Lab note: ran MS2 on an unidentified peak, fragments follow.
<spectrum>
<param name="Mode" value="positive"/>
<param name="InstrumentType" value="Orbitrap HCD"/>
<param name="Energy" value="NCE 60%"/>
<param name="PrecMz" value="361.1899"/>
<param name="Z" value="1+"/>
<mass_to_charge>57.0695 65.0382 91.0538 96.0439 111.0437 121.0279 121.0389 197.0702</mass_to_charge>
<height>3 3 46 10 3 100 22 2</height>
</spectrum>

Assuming [M+H]+, subtracting the adduct gives 361.1899 - 1.0073 = 360.1826 Da for the neutral.
Filtering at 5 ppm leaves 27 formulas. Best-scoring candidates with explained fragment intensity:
C15H28N4O4S -1.4 ppm, 99%
C13H22F2N8O2 -2.1 ppm, 99%
C23H24N2O2 -3.2 ppm, 100%
C16H29N2O5P +3.4 ppm, 99%
Of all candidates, C23H24N2O2 explains the product ions best (-3.2 ppm, RDBE 13).
Diagnostic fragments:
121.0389 C6H5N2O+, loss of C17H20O
121.0279 C7H5O2+, loss of C16H20N2
91.0538 C7H7+, loss of C16H18N2O2; benzyl/tropylium
65.0382 C5H5+, loss of C18H20N2O2
57.0695 C4H9+, loss of C19H16N2O2; butyl cation
Fragment-to-structure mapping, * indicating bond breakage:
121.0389 *C(=O)N(*)c1ccccn1
121.0279 *Oc1ccc(C(*)=O)cc1
91.0538 *Cc1ccccc1
57.0695 *CC(C)C
The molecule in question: N-benzyl-4-(2-methylpropoxy)-N-(pyridin-2-yl)benzamide (C23H24N2O2), SMILES CC(C)COc1ccc(C(=O)N(Cc2ccccc2)c2ccccn2)cc1.
